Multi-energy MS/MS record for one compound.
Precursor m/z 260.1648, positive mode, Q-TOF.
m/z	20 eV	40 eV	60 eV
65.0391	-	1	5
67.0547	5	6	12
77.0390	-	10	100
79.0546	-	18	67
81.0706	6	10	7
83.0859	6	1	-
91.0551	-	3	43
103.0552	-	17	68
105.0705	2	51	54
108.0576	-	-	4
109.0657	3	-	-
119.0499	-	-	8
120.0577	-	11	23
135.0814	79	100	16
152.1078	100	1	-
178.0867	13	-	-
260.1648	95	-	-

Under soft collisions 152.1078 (C9H14NO+) leads; under hard collisions 77.0390 (C6H5+) leads.
So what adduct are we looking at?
[M+H]+
Identify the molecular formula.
C16H21NO2
SMILES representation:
COc1cccc(CCNC(=O)CC2C=CCC2)c1
